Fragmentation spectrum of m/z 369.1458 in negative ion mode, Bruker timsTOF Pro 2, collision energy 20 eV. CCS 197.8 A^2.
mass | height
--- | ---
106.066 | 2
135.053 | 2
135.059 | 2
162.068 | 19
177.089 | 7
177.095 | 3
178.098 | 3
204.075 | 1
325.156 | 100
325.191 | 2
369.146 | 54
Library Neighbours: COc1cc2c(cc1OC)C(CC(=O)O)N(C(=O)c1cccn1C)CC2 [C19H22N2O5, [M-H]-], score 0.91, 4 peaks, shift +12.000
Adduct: [M-H]-
Candidate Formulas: C20H22N2O5 (+0.6 ppm), C23H21F3O (-3.7 ppm), C18H19FN6O2 (-6.1 ppm), C10H21ClF2N10O (-6.9 ppm), C23H24ClFO (+8.4 ppm); 91 CHNOPSFCl formulas within 10 ppm
Formula: C20H22N2O5
Groups: carboxylic acid, amide, methoxy, benzene ring, pyridine
Smiles: COc1cc2c(cc1OC)C(CC(=O)O)N(C(=O)c1cccc(C)n1)CC2
